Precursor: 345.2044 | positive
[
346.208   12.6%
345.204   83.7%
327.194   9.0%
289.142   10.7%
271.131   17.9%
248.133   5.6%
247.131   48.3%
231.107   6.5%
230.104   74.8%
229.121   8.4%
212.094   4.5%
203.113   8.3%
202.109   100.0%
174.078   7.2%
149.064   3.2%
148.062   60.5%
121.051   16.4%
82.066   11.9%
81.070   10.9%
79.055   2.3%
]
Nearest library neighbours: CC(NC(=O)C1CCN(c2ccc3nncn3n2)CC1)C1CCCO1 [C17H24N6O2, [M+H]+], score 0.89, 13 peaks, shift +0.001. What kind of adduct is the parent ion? [M+H]+. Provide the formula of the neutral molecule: C17H24N6O2. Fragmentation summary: 230.104 C11H12N5O+, 202.109 C10H12N5+, 148.062 C6H6N5+. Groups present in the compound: amide, piperidine. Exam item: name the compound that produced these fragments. N-(5,5-dimethyloxolan-3-yl)-1-{[1,2,4]triazolo[4,3-b]pyridazin-6-yl}piperidine-4-carboxamide. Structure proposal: CC1(C)CC(NC(=O)C2CCN(c3ccc4nncn4n3)CC2)CO1. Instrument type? Bruker timsTOF Pro 2. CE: 40 eV. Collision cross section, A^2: 184.5.
